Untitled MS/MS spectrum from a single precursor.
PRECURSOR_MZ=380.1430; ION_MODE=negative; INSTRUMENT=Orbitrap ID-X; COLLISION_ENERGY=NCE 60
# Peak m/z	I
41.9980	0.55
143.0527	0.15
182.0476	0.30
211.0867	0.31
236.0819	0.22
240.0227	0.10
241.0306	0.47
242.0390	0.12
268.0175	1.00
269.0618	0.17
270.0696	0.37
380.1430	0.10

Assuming [M-H]-, subtracting the adduct gives 380.1430 + 1.0073 = 381.1503 Da for the neutral.
For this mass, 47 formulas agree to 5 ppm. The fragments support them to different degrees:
C11H21F2N9O2S -1.1 ppm, 100%
C21H23N3O2S -2.2 ppm, 100%
C14H28F4NO2PS -3.1 ppm, 100%
Fragment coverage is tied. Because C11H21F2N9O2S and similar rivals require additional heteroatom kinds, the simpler C21H23N3O2S is chosen (-2.2 ppm; RDBE 12).
Explaining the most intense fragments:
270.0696 C14H12N3OS-, loss of C7H10O
268.0175 C13H6N3O2S-, loss of C8H16
242.0390 C12H8N3OS-, loss of C9H14O
236.0819 C14H10N3O-, loss of C7H12OS
211.0867 C13H11N2O-, loss of C8H11NOS
182.0476 C11H6N2O-, loss of C10H16NOS
41.9980 CNO-, loss of C20H22N2OS; cyanate
Annotation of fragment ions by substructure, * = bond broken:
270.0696 *Nc1ccc2c(c1)Sc1ncccc1C(=O)N2CC
268.0175 *C(=O)Nc1ccc2c(c1)Sc1ncccc1C(=O)N2*
242.0390 *Nc1ccc2c(c1)Sc1ncccc1C(=O)N2*
Solution: N-(6-ETHYL-5-OXO-5,6-DIHYDROPYRIDO[2,3-B][1,5]BENZOTHIAZEPIN-9-YL)CYCLOHEXANECARBOXAMIDE (C21H23N3O2S), SMILES CCN1C(=O)c2cccnc2Sc2cc(NC(=O)C3CCCCC3)ccc21.
